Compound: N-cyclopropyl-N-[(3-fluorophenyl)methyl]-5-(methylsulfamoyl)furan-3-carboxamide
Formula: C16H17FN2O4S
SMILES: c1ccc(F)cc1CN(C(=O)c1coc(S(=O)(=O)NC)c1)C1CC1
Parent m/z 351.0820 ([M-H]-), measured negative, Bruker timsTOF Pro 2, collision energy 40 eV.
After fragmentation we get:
64.9708:13 71.0496:12 81.0347:26 93.9970:100 110.0459:12 145.0470:62 147.0631:13 148.0648:16 157.0459:14 159.0620:8 175.0575:35 178.0728:16 187.0452:14 192.0827:50 218.0638:12 258.0949:50
Collision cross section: 188.2
